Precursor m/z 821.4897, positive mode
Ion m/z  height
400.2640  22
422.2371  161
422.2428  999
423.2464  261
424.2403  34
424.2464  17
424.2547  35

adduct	[2M+Na]+
formula	C23H33N3O3
precursor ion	C46H66N6NaO6+
instrument	Bruker timsTOF Pro 2
collision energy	40 eV
ccs	285.0
